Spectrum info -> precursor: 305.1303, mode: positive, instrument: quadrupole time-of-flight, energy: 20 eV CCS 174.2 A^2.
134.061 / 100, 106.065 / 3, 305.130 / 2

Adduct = [M+H]+
Neutral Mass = 304.1223
Formula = C16H17FN2O3
Fragments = 134.061 C8H8NO+, 106.065 C7H8N+
Smiles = COc1cc(OC)c(NC(=O)CCc2ccccn2)cc1F
Name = N-(5-fluoro-2,4-dimethoxyphenyl)-3-(pyridin-2-yl)propanamide
